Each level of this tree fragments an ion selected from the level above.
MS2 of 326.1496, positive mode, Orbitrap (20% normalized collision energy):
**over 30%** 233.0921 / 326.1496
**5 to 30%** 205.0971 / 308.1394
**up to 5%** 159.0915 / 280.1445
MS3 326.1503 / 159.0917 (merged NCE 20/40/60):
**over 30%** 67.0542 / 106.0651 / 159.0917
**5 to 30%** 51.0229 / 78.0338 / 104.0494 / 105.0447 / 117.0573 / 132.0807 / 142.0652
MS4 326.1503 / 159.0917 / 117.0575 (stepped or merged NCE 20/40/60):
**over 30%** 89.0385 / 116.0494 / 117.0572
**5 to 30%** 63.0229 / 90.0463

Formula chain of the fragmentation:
C18H20N3O3+, minus C8H9NO3 gives C10H11N2+, minus C2H4N gives C8H7N+
Question: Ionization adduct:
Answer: [M+H]+
Question: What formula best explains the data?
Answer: C18H19N3O3
Question: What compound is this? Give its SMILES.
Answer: O=C(O)c1cccc(N2CCCC(C(=O)Nc3ccccc3)C2)n1
Question: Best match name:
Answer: 6-[3-(phenylcarbamoyl)piperidin-1-yl]pyridine-2-carboxylic acid
